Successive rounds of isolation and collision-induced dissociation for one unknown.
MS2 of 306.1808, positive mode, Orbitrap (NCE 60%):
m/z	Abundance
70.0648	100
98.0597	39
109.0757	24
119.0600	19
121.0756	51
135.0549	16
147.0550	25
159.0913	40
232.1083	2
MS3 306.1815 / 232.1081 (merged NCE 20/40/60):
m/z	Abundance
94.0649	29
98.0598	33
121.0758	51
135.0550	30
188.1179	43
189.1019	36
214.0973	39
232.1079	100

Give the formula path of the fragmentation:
C16H24N3O3+, minus C4H10O gives C12H14N3O2+
adduct: [M+H]+
formula: C16H23N3O3
smiles: CC(C)(C)OC(=O)N1CCC(C(=O)Nc2ccccc2N)C1
